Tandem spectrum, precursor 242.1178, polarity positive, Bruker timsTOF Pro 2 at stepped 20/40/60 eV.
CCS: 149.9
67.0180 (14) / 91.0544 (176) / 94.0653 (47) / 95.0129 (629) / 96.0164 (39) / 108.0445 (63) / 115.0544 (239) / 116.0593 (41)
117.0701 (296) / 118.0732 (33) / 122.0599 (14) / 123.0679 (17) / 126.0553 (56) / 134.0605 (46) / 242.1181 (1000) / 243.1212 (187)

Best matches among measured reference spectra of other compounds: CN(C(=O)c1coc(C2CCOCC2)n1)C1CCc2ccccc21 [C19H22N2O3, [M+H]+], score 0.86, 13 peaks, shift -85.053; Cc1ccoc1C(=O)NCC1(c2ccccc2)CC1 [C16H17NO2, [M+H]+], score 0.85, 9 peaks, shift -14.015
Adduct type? [M+H-CH3OH]+
Formula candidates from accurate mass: C16H19NO3 (+0.9 ppm), C11H22F3NOS (-2.5 ppm), C13H20FNO4 (-3.3 ppm), C10H20N5O2P (+4.7 ppm), C9H16FN7O2 (+6.5 ppm); 14 CHNOPSFCl formulas within 10 ppm
What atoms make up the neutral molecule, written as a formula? C16H19NO3
Major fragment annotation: 117.0701 C9H9+, 115.0544 C9H7+, 95.0129 C5H3O2+
Resolved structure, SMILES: COCC(Cc1ccccc1)N(C)C(=O)c1ccoc1
Molecule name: N-(1-methoxy-3-phenylpropan-2-yl)-N-methylfuran-3-carboxamide
